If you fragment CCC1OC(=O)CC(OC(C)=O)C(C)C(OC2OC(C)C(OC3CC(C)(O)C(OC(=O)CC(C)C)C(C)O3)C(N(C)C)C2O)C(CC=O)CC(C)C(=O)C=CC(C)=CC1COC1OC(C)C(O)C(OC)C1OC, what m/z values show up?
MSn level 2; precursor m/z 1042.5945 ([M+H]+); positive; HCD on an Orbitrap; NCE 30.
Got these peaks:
# +++ (30-100%)
174.113, 109.065
# ++ (5-30%)
229.144, 156.102, 132.102, 88.075, 83.049
# + (0-5%)
127.075, 116.070, 98.096, 85.065, 79.054
